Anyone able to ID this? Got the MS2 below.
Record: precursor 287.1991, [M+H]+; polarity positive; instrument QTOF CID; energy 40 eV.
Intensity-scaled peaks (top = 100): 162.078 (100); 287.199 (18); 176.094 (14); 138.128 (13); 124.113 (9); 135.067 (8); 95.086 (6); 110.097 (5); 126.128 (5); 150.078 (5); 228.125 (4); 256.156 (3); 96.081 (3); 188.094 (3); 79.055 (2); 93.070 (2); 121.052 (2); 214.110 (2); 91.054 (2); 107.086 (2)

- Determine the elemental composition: C15H22N6
- Structure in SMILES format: Cc1nc2ccc(N3CCC4(CCCN(C)C4)C3)nn2n1
